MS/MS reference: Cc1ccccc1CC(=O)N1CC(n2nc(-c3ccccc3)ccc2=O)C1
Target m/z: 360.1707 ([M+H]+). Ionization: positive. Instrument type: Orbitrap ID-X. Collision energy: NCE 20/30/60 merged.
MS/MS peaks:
360.1703 Th / 547 (C22H22N3O2+)
229.0973 Th / 999
228.1132 Th / 192 (C13H14N3O+)
211.0865 Th / 307 (C13H11N2O+)
188.1069 Th / 386 (C12H14NO+)
173.0709 Th / 322 (C10H9N2O+)
158.0598 Th / 186 (C10H8NO+)
105.0696 Th / 401 (C8H9+)
